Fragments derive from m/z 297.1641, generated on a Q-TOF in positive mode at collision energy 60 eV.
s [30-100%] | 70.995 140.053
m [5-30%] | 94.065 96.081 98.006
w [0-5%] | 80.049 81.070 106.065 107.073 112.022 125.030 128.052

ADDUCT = [M+H]+
NEUTRAL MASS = 296.1558
PRECURSOR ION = C15H25N2O2S+
FRAGMENTS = 140.053 C7H10NS+; 98.006 C4H4NS+; 96.081 C6H10N+; 94.065 C6H8N+; 81.070 C6H9+
FORMULA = C15H24N2O2S
RDBE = 5
GROUPS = carboxylic acid; tertiary amine; piperidine; thiazole
SMILES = CC(C)c1nc(CN2CCCC(CCC(=O)O)C2)cs1
NAME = 3-(1-{[2-(propan-2-yl)-1,3-thiazol-4-yl]methyl}piperidin-3-yl)propanoic acid
